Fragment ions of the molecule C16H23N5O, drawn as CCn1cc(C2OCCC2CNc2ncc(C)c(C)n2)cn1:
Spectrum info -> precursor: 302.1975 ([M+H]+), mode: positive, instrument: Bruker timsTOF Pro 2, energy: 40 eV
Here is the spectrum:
m/z: 94.0658; 107.0612; 109.0767; 136.0874; 149.1082; 167.1185; 179.1186
RA: 39; 60; 29; 1000; 41; 149; 25
ion: C6H8N+; C6H7N2+; C6H9N2+; C7H10N3+; C9H13N2+; C9H15N2O+; C10H15N2O+
